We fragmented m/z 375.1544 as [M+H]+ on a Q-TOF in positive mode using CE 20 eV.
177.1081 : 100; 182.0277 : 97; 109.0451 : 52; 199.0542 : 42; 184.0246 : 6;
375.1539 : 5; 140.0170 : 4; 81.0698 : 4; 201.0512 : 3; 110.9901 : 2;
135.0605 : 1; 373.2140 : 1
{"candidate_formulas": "C20H23FN2O2S (+1.9 ppm), C25H20F2O (-2.9 ppm), C15H24ClFN6S (+4.1 ppm), C17H27O7P (-6.2 ppm), C18H22F4N2S (+8.4 ppm); 105 CHNOPSFCl formulas within 10 ppm", "formula": "C20H23FN2O2S", "precursor_ion": "C20H24FN2O2S+", "fragments": "182.0277 C8H8NO2S+, 177.1081 C12H14F+, 140.0170 C6H6NOS+, 109.0451 C7H6F+, 81.0698 C6H9+", "smiles": "O=C(CCNC(=O)c1cccs1)NC(c1ccc(F)cc1)C1CCCC1"}
